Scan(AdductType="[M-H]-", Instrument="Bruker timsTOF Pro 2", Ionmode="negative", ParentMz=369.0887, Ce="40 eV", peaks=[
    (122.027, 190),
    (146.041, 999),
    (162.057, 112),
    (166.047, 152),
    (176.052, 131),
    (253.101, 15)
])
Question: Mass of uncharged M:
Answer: 370.0963
Question: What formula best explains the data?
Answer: C17H17F3N2O2S
Question: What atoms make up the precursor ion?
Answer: C17H16F3N2O2S-
Question: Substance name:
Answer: N-[1-(1-benzothiophen-2-yl)ethyl]-2-oxo-6-(trifluoromethyl)piperidine-3-carboxamide
Question: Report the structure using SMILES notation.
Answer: CC(NC(=O)C1CCC(C(F)(F)F)NC1=O)c1cc2ccccc2s1
